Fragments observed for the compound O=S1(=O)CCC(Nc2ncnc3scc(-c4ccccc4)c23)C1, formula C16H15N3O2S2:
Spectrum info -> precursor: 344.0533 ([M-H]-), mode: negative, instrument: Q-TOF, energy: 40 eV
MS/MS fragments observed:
Mass,Int.
63.963,44
74.991,3
78.987,87
224.029,2
225.047,11
226.044,100
226.051,34
252.062,81
